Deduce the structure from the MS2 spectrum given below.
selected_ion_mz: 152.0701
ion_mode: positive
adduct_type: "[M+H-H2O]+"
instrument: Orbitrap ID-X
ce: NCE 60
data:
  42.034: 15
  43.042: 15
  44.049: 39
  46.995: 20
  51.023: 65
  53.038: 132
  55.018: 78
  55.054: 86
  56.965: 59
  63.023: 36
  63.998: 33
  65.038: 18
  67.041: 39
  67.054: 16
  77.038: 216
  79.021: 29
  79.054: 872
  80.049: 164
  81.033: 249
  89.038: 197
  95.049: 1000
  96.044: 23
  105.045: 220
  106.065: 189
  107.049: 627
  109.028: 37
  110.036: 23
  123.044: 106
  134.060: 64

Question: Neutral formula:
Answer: C8H11NO3
Question: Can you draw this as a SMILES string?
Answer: NCC(O)c1ccc(O)c(O)c1
Question: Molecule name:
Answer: norepinephrine
